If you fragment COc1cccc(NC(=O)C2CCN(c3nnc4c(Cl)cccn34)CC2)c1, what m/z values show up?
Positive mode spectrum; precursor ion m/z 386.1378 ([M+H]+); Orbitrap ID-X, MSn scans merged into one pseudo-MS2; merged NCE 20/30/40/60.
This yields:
| m/z | rel. int. | ion |
|---|---|---|
| 263.0693 | 100 | C12H12ClN4O+ |
| 181.0275 | 92 | C7H6ClN4+ |
| 127.0057 | 31 |  |
| 235.0745 | 30 | C11H12ClN4+ |
| 386.1377 | 28 | C19H21ClN5O2+ |
| 99.9948 | 22 |  |
| 207.0433 | 13 | C9H8ClN4+ |
| 92.0368 | 11 |  |
| 90.0104 | 7 |  |
| 82.0287 | 6 | C4H4NO+ |
| 130.0054 | 3 |  |
| 72.9838 | 3 |  |
| 55.0542 | 2 | C4H7+ |
| 48.9839 | 2 |  |
